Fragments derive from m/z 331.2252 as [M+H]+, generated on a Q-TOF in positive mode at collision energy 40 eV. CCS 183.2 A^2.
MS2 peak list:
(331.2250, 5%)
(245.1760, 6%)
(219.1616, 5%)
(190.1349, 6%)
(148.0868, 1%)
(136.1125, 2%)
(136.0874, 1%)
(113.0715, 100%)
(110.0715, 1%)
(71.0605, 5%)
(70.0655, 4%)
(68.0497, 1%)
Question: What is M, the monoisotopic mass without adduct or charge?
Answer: 330.2168
Question: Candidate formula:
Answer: C17H26N6O
Question: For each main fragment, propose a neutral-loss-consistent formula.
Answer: 245.1760 C14H21N4+; 219.1616 C12H19N4+; 190.1349 C11H16N3+; 113.0715 C5H9N2O+; 71.0605 C3H7N2+
Question: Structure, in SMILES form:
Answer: O=C1NCCN1CCN1CC(c2nc(C3CC3)n[nH]2)C(C2CC2)C1
